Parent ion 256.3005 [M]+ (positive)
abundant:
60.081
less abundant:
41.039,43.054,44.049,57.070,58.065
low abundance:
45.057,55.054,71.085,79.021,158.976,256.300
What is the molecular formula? C17H38N+. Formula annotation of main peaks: 60.081 C3H10N+, 57.070 C4H9+, 44.049 C2H6N+, 43.054 C3H7+, 41.039 C3H5+. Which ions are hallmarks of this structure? 60.081 = protonated trimethylamine, 58.065 = dimethyliminium, 57.070 = butyl cation. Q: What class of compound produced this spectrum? Organonitrogen compounds / Quaternary ammonium salts. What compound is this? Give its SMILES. CCCCCCCCCCCCCC[N+](C)(C)C. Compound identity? Trimethyltetradecylammonium. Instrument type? Orbitrap ID-X. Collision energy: NCE 60.
